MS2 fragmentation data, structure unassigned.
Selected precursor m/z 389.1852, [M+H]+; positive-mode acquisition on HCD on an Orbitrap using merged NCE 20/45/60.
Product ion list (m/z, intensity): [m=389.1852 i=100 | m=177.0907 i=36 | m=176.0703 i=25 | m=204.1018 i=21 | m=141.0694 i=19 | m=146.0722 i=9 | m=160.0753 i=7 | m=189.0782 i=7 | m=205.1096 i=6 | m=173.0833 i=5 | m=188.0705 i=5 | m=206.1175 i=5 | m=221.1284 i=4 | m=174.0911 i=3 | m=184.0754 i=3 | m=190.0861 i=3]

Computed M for [M+H]+: 389.1852 - 1.0073 = 388.1779
With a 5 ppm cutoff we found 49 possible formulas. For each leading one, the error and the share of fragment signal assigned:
C19H25ClN6O +0.2 ppm, 100%
C18H25N6O2P +0.7 ppm, 100%
C24H24N2O3 -2.0 ppm, 100%
C17H21FN8O2 +2.0 ppm, 100%
Result: C24H24N2O3 (-2.0 ppm, RDBE 14). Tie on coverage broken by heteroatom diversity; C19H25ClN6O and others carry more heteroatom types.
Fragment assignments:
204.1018 C12H14NO2+, loss of C12H11NO
189.0782 C11H11NO2+, loss of C13H14NO
177.0907 C11H13O2+, loss of C13H12N2O
176.0703 C10H10NO2+, loss of C14H15NO
160.0753 C10H10NO+, loss of C14H15NO2
146.0722 C10H10O+, loss of C14H15N2O2
141.0694 C11H9+, loss of C13H16N2O3
Assign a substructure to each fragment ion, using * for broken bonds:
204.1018 *N=C1CCCc2cc(OC)c(OC)cc21
177.0907 *CCCc1cc(OC)c(OC)cc1*
141.0694 *Cc1cccc2ccccc12
The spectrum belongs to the C24H24N2O3 compound COc1cc2c(cc1OC)C(=NNC(=O)Cc1cccc3ccccc13)CCC2.
Exact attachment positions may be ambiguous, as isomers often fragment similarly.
